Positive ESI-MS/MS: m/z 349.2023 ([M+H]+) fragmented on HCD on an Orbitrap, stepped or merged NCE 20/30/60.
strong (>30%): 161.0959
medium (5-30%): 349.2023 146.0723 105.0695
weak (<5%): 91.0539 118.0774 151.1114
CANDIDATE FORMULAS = C21H24N4O (0.0 ppm), C11H22F2N10O (+1.2 ppm), C20H28O5 (+3.9 ppm); 17 CHNOPSFCl formulas within 5 ppm
FORMULA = C21H24N4O
FRAGMENTS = 161.0959 C11H13O+, 105.0695 C8H9+, 91.0539 C7H7+
NAME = 1-(4-tert-butylbenzoyl)-3-(3,4-dimethylphenyl)-1H-1,2,4-triazol-5-amine
SMILES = c1cc(C(=O)n2nc(-c3ccc(C)c(C)c3)nc2N)ccc1C(C)(C)C
